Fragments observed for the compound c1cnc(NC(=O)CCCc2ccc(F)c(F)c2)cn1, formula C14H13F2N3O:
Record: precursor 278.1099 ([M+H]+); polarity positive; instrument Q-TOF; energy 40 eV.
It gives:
# | Mass | intensity | ion
1 | 69.045 | 65 | 
2 | 79.029 | 70 | C4H3N2+
3 | 96.056 | 999 | C4H6N3+
4 | 127.036 | 195 | C7H5F2+
5 | 165.051 | 36 | C10H7F2+
